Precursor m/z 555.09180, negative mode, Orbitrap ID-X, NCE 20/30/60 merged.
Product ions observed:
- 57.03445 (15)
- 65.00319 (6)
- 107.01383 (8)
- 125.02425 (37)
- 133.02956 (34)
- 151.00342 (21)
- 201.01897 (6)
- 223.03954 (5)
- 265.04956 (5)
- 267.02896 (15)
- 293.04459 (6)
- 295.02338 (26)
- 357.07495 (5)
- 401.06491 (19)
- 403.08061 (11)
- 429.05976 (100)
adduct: [M-H]-
formula: C30H20O11
smiles: O=C1c2c(O)cc(O)cc2OC(c2ccc(O)c(O)c2)C1c1c(O)cc(O)c2c(=O)cc(-c3ccc(O)cc3)oc12
name: 3'-Hydroxy-Volkensiflavon
reported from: Garcinia nervosa
